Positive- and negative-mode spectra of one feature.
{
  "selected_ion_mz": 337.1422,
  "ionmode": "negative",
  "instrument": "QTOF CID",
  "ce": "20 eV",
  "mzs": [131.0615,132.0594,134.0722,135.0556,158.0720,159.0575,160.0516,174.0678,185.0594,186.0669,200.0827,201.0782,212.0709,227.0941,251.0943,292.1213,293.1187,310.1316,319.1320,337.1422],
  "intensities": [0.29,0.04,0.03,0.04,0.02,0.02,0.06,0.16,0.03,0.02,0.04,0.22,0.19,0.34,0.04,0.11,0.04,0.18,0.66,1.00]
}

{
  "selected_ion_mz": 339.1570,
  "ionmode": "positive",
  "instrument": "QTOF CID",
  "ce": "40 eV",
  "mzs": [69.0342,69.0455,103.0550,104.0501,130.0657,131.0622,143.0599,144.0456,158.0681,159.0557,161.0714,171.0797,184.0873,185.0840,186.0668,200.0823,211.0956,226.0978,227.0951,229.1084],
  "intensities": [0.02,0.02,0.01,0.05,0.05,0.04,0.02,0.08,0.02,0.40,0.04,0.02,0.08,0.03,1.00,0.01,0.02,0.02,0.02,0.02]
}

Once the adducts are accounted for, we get 338.1495 from 337.1422 as [M-H]-; 338.1497 from 339.1570 as [M+H]+.
- Determine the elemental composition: C17H18N6O2
- Key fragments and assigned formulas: from the [M-H]- precursor, 319.1320 C17H15N6O-; 310.1316 C16H16N5O2-; 227.0941 C12H11N4O-; 201.0782 C10H9N4O-; 174.0678 C9H8N3O-
- Proposed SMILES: Cc1ccc(-n2cnnc2)c(C(=O)NC2CC(O)C2n2cccn2)c1
